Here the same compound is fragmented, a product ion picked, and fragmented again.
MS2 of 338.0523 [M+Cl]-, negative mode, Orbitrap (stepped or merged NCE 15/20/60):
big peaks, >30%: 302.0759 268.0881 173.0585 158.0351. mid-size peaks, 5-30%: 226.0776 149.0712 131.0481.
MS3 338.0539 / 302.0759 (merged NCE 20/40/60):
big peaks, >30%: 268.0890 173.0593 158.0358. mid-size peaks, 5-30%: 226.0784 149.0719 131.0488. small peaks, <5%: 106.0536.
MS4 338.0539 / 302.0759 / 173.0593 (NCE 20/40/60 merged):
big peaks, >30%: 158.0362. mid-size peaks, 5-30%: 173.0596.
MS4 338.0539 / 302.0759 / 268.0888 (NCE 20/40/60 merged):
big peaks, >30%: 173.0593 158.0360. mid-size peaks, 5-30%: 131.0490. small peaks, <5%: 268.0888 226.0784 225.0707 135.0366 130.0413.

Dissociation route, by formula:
C15H14ClFN3OS-, minus ClH gives C15H13FN3OS-, minus H2S gives C15H11FN3O-
FORMULA	C15H14FN3OS
SMILES	N(C(=S)Nc1ccc(NC(C)=O)cc1)c1ccc(F)cc1
